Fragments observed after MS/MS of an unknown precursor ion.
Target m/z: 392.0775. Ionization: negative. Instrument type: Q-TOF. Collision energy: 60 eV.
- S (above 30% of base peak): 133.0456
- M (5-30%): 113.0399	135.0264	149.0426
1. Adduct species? [M-H]-
2. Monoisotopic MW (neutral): 393.0846
3. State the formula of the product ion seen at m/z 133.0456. C9H6F-
4. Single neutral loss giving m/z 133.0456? C10H10FNO4S
5. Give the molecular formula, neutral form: C19H17F2NO4S
6. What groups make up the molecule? carboxylic acid; amide; benzene ring; pyrrolidine; thiophene; aryl fluoride
7. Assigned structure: O=C(O)C1CN(C(=O)c2cc3c(s2)CCOC3)CC1c1ccc(F)cc1F
8. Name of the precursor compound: (3R,4S)-4-(2,4-difluorophenyl)-1-{4H,6H,7H-thieno[3,2-c]pyran-2-carbonyl}pyrrolidine-3-carboxylic acid
